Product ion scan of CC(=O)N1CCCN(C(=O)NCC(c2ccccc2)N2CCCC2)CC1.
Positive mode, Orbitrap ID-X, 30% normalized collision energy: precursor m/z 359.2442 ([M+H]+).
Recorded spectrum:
large (>30%): 288.1706 143.1177 127.0863 | medium (5-30%): 217.1335 146.0598 359.2436 101.1071 169.0971 72.0806 | small (<5%): 100.0756
